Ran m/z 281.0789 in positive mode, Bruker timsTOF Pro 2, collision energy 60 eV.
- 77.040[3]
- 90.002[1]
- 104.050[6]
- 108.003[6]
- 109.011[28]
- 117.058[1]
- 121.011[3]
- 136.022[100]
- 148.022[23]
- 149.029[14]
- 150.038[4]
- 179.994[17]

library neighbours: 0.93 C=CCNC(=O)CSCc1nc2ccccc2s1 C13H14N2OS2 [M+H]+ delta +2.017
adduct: [M+H]+
candidate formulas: C13H8N6O2 (+2.7 ppm), C13H16N2OS2 (+4.4 ppm), C17H12O4 (-6.9 ppm); 44 CHNOPSFCl formulas within 10 ppm
formula: C13H16N2OS2
precursor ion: C13H17N2OS2+
smiles: CC(C)NC(=O)CSCc1nc2ccccc2s1
